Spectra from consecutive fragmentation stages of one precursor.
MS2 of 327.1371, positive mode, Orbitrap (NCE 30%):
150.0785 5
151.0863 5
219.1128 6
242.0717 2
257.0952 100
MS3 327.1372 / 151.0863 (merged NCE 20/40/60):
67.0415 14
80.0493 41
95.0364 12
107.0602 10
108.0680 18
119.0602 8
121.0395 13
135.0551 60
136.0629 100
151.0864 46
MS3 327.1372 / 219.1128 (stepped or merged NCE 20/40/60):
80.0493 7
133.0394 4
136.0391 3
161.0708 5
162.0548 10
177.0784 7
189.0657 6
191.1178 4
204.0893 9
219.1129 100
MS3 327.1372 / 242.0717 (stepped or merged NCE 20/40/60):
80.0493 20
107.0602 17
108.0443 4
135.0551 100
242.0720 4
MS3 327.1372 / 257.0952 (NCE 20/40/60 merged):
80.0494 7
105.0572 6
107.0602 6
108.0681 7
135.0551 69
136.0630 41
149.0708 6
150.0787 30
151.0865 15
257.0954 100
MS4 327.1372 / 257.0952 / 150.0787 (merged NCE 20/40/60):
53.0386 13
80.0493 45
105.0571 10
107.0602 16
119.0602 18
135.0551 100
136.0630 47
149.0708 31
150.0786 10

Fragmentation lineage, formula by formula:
C15H23N2O4S+, minus C7H12O3S gives C8H11N2O+
C15H23N2O4S+, minus C3H8O2S gives C12H15N2O2+
C15H23N2O4S+, minus C5H9O gives C10H14N2O3S+
C15H23N2O4S+, minus C4H6O gives C11H17N2O3S+, minus C3H7O2S gives C8H10N2O+
Adduct: [M+H]+
Formula: C15H22N2O4S
Smiles: c12cc(NS(=O)(=O)C(C)C)ccc1N(C)C(=O)C(C)(C)CO2
